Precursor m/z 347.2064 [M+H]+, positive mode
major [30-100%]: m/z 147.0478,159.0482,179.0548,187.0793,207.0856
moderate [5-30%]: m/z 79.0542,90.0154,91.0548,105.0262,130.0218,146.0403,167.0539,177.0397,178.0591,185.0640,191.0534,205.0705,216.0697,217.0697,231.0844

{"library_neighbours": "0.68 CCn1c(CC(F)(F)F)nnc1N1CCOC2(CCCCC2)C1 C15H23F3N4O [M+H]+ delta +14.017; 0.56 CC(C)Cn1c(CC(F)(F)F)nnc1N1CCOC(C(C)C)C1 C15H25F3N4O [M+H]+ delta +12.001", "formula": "C16H25F3N4O", "precursor_ion": "C16H26F3N4O+", "fragments": "207.0856 C7H10F3N4+, 187.0793 C7H9F2N4+, 159.0482 C5H5F2N4+", "smiles": "CC(C)Cn1c(CC(F)(F)F)nnc1N1CC(C)OC2(CCC2)C1", "name": "6-methyl-8-[4-(2-methylpropyl)-5-(2,2,2-trifluoroethyl)-4H-1,2,4-triazol-3-yl]-5-oxa-8-azaspiro[3.5]nonane", "instrument": "Bruker timsTOF Pro 2", "collision_energy": "60 eV", "ccs": "177.5"}
